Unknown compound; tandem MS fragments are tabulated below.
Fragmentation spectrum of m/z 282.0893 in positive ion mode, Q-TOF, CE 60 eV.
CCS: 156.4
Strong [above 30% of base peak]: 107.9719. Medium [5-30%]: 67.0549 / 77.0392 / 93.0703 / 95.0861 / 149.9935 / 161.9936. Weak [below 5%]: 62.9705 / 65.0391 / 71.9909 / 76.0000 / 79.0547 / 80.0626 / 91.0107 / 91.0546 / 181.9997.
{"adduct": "[M+H]+", "neutral_mass": "281.0810", "fragments": "161.9936 C4H2F2N3S+, 95.0861 C7H11+, 67.0549 C5H7+", "formula": "C10H14F3N3OS", "groups": "alcohol; aniline nitrogen; trifluoromethyl", "smiles": "OC1CCCCC1CNc1nc(C(F)(F)F)ns1"}
